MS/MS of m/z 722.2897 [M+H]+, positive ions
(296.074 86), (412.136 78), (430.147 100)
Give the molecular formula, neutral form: C41H43N3O7S. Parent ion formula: C41H44N3O7S+. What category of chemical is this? Oxazoles. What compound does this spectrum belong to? Tubacin. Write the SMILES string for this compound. O=C(CCCCCCC(=O)Nc1ccc(C2OC(CSc3nc(-c4ccccc4)c(-c4ccccc4)o3)CC(c3ccc(CO)cc3)O2)cc1)NO. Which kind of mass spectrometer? Orbitrap ID-X. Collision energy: NCE 15.
